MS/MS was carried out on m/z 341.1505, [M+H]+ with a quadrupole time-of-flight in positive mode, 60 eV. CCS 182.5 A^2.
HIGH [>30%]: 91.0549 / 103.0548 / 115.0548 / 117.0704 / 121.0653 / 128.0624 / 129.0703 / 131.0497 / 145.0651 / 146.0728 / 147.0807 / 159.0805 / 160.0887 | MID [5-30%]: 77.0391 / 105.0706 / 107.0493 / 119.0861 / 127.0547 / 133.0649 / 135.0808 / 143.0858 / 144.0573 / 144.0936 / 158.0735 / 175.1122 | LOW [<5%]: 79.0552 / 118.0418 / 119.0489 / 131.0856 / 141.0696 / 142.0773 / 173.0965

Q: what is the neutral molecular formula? C19H20N2O4
Precursor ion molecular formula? C19H21N2O4+
Identify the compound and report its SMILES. COc1ccc2c(c1)CCCC2CNC(=O)c1cccc(C(=O)O)n1
